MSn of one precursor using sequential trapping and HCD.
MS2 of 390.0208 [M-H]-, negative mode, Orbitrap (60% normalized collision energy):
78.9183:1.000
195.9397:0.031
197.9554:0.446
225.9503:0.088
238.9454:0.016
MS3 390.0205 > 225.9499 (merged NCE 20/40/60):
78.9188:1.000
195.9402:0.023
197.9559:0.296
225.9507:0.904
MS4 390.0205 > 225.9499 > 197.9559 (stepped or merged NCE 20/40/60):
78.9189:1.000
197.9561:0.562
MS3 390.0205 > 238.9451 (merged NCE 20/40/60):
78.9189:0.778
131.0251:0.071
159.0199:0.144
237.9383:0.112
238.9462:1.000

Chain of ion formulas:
C15H13BrN5O3- -(C7H8N4O)-> C8H5BrNO2- -(CO)-> C7H5BrNO-
C15H13BrN5O3- -(C7H9N3O)-> C8H4BrN2O2-
1. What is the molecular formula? C15H14BrN5O3
2. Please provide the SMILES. O=C1COc2cc(Br)cc(C(=O)NCc3nncn3C3CC3)c2N1
